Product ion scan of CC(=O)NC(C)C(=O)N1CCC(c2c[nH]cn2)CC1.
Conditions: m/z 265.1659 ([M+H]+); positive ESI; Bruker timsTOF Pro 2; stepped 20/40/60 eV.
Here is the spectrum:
mz	abundance
80.050	2
81.046	2
95.061	11
107.061	5
135.092	12
150.103	16
152.119	100
265.166	6
CCS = 160.4
